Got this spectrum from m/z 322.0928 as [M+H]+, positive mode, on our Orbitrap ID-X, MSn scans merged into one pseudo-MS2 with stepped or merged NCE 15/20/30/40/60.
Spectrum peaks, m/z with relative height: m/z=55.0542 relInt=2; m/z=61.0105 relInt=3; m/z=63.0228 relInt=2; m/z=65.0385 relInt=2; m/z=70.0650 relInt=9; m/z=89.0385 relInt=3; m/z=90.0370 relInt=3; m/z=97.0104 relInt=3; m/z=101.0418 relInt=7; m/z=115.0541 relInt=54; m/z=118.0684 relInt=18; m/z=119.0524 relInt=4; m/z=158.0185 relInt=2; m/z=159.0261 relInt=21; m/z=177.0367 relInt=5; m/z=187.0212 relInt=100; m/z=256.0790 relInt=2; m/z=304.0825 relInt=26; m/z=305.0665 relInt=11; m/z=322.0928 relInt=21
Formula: C16H19NO2S2
Fragments: 304.0825 C16H18NOS2+, 187.0212 C11H7OS+, 159.0261 C10H7S+
Neutral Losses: H2O (water) to 304.0825
Smiles: CSCCC(O)CNC(=O)c1ccc(-c2ccsc2)cc1
